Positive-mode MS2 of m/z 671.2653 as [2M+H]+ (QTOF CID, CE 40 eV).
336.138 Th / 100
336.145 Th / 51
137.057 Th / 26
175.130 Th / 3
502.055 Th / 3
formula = C16H21N3O3S
precursor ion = C32H43N6O6S2+
